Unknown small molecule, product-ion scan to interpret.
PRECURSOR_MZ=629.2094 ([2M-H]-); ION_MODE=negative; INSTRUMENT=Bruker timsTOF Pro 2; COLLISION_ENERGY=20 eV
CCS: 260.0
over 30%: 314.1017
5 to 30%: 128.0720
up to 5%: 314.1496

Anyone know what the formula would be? C15H16F3NO3
Common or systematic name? 1-{2-[4-(trifluoromethyl)phenyl]acetyl}piperidine-4-carboxylic acid
What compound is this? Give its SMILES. O=C(O)C1CCN(C(=O)Cc2ccc(C(F)(F)F)cc2)CC1
